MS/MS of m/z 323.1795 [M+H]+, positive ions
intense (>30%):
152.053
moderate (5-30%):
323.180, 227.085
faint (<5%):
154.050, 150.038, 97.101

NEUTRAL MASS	322.1715
CANDIDATE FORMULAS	C17H26N2O2S (+2.2 ppm), C15H31O3PS (-2.9 ppm), C14H25ClF2N4 (-4.2 ppm), C9H22F4N6O2 (-5.6 ppm), C14H28Cl2N4 (+9.7 ppm); 29 CHNOPSFCl formulas within 10 ppm
FORMULA	C17H26N2O2S
FRAGMENTS	227.085 C10H15N2O2S+, 152.053 C8H10NS+, 150.038 C8H8NS+
SMILES	Cc1csc(C(NC(=O)COC2CCCC(C)C2)C2CC2)n1
INSTRUMENT	Bruker timsTOF Pro 2
COLLISION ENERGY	20 eV
CCS	183.3
